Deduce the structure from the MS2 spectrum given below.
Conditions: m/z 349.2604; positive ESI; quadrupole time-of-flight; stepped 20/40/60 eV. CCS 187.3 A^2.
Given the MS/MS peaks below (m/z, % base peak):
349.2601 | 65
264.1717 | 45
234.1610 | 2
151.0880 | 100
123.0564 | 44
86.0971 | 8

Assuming [M+H]+, subtracting the adduct gives 349.2604 - 1.0073 = 348.2531 Da for the neutral.
Taking C19H32N4O2 from the 15 candidates at 10 ppm (+1.7 ppm error, RDBE 6).
Fragment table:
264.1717 C14H22N3O2+, loss of piperidine (C5H11N)
151.0880 C8H11N2O+, loss of C11H22N2O
123.0564 C6H7N2O+, loss of C13H26N2O
86.0971 C5H12N+, loss of C14H21N3O2
Identification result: 1-ethyl-3,5-dimethyl-N-{[4-(piperidin-1-yl)oxan-4-yl]methyl}-1H-pyrazole-4-carboxamide (C19H32N4O2) with SMILES C(NC(=O)c1c(C)nn(CC)c1C)C1(N2CCCCC2)CCOCC1.
